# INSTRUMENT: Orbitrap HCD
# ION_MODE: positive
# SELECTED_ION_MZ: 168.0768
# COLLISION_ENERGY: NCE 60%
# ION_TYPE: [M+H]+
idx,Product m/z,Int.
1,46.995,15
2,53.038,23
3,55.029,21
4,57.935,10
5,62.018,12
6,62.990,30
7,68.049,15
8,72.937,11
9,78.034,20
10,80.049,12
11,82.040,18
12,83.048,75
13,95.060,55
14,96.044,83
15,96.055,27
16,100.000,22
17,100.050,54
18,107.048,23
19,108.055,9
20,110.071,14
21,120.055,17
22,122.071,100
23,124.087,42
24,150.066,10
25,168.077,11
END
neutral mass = 167.0695
fragments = 122.071 C6H8N3+, 95.060 C5H7N2+, 83.048 C3H5N3+
neutral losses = CH2O2 (formic acid (or H2O + CO)) to 122.071
formula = C7H9N3O2
rdbe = 5
groups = carboxylic acid
smiles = n1ncn2c1CCC(C(=O)O)C2
